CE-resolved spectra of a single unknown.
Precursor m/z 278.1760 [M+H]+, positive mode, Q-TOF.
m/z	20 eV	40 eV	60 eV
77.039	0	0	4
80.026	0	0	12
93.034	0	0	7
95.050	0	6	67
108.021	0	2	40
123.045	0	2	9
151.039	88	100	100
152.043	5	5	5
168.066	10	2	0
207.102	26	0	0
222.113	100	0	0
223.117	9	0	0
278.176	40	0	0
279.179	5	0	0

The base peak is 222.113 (C12H16NO3+) when the collision energy is low and 151.039 (C8H7O3+) when it is high.
1. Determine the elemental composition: C16H23NO3
2. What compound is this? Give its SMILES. COc1ccc(C(=O)NCC2CC2)c(OCC(C)C)c1
